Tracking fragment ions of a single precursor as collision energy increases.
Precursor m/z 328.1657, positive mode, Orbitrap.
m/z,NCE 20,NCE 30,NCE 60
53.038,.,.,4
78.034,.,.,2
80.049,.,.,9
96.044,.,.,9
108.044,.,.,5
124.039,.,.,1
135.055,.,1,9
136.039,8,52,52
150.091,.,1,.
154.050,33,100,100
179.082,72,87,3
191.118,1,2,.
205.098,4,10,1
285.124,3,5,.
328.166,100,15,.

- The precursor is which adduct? [M+H]+
- Identify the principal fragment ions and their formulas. 205.098 C11H13N2O2+, 179.082 C9H11N2O2+, 136.039 C7H6NO2+
- Provide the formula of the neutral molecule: C18H21N3O3
- What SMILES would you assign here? COc1ccccc1N1CCN(C(=O)c2cccn(C)c2=O)CC1
